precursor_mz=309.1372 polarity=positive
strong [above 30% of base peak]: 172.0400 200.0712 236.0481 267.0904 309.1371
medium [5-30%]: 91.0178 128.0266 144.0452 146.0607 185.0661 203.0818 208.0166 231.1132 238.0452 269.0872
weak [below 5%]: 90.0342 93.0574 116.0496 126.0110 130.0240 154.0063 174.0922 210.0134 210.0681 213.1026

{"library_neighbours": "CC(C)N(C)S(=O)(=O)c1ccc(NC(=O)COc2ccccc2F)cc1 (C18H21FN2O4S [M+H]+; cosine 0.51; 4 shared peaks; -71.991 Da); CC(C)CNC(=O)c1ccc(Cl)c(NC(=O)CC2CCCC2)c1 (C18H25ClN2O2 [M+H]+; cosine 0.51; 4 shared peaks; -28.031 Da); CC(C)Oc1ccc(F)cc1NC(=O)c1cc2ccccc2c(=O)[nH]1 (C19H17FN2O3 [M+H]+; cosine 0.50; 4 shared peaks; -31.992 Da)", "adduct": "[M+H]+", "neutral_mass": "308.1292", "formula": "C16H21ClN2O2", "precursor_ion": "C16H22ClN2O2+", "groups": "amide; benzene ring; aryl chloride", "smiles": "N(C)(C(=O)c1ccc(Cl)c(NC(=O)C2CCC2)c1)C(C)C", "name": "4-chloro-3-cyclobutaneamido-N-methyl-N-(propan-2-yl)benzamide", "instrument": "Bruker timsTOF Pro 2", "collision_energy": "stepped 20/40/60 eV", "ccs": "176.9"}
